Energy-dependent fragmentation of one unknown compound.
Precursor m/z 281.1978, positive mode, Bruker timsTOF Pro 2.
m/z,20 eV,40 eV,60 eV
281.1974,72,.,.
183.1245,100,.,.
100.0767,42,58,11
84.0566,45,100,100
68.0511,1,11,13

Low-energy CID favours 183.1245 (C8H15N4O+), whereas high-energy CID favours 84.0566 (C3H6N3+).
Adduct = [M+H]+
Fragments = 183.1245 C8H15N4O+; 100.0767 C5H10NO+; 84.0566 C3H6N3+; 68.0511 C4H6N+
Formula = C14H24N4O2
Smiles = CCC(CC)C(=O)N1CC(OC)CC1c1nncn1C
